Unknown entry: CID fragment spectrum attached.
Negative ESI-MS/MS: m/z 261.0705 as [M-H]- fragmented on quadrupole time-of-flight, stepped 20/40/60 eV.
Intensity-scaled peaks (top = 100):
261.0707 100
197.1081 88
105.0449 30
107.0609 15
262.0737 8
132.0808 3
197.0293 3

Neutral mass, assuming [M-H]-: 261.0705 + 1.0073 = 262.0778 Da.
There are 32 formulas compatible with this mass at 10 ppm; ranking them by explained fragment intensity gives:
C13H14N2O2S +0.7 ppm, 94%
C10H15FN2O3S -3.7 ppm, 94%
C7H16F2N2O4S -8.0 ppm, 64%
C11H19O3PS -5.6 ppm, 60%
C12H19ClO2S -6.3 ppm, 60%
Parsimony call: C13H14N2O2S (+0.7 ppm, RDBE 8) beats C10H15FN2O3S, which covers the fragments equally but needs more heteroatom kinds.
Candidate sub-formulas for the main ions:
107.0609 C6H7N2-, loss of C7H6O2S
105.0449 C6H5N2-, loss of C7H8O2S
Our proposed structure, Cc1ccc(S(=O)(=O)Nc2cc(C)ccn2)cc1, matches the formula C13H14N2O2S.
